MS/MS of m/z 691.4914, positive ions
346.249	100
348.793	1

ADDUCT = [2M+H]+
NEUTRAL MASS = 345.2416
FORMULA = C20H31N3O2
PRECURSOR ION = C40H63N6O4+
FRAGMENTS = 346.249 C20H32N3O2+
RDBE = 7
INSTRUMENT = Bruker timsTOF Pro 2
COLLISION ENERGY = 20 eV
CCS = 264.5
